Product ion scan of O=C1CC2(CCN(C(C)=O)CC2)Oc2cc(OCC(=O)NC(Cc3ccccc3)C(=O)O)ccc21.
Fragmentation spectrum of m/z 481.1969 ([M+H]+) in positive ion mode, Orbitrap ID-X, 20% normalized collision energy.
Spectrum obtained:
120.080 27 C8H10N+
334.129 8 C17H20NO6+
435.191 100 C25H27N2O5+
463.187 7 C26H27N2O6+
481.197 36 C26H29N2O7+
